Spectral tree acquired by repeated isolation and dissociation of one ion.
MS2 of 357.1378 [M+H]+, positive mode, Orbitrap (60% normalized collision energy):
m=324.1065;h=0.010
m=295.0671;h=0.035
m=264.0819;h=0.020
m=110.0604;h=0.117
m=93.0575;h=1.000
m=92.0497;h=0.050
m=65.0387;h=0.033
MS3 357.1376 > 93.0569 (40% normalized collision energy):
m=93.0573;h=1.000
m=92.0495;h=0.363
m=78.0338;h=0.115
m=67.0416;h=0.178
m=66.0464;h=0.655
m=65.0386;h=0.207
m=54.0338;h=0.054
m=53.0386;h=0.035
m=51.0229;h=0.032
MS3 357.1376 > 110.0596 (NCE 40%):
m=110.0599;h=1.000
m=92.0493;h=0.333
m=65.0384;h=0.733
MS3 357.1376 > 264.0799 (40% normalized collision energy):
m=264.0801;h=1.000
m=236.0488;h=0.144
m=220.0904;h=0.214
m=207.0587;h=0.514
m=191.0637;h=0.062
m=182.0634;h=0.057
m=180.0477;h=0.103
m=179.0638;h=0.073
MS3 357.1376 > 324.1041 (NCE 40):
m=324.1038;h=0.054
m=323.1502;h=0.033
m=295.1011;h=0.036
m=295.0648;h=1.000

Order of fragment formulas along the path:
C18H21N4O2S+ -(C12H14N3O2S)-> C6H7N+
C18H21N4O2S+ -(C6H7N)-> C12H14N3O2S+
C18H21N4O2S+ -(CH5O)-> C17H16N4OS+
Formula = C18H20N4O2S
Smiles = CCCc1cnc2c(c1SCc1ccccn1)c(=O)n(C)c(=O)n2C
